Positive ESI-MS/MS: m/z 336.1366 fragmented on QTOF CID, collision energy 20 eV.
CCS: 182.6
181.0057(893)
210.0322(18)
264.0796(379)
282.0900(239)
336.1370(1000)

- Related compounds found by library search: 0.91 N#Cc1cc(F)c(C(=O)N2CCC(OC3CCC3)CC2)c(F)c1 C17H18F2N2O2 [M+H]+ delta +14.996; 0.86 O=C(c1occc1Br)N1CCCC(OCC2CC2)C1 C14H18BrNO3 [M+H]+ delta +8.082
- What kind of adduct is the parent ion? [M+H]+
- Proposed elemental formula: C18H22ClNO3
- Which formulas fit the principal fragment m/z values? 282.0900 C14H17ClNO3+; 264.0796 C14H15ClNO2+; 181.0057 C9H6ClO2+
- Functional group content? amide, benzene ring, piperidine, aryl chloride
- Proposed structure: O1CCc2cc(Cl)cc(C(=O)N3CCC(OC4CCC4)CC3)c21
